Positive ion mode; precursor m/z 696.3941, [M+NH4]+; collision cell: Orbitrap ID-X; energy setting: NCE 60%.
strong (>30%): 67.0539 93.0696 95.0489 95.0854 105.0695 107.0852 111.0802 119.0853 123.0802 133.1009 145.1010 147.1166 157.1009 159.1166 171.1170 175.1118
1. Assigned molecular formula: C36H54O12
2. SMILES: CC(C)(O)C=CC(=O)C(C)(O)C1C(O)CC2(C)C3CC=C4C(CC(OC5OC(CO)C(O)C(O)C5O)C(=O)C4(C)C)C3(C)C(=O)CC12C
3. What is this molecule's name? arvenin III
4. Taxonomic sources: Picrorhiza kurrooa, Bryonia cretica
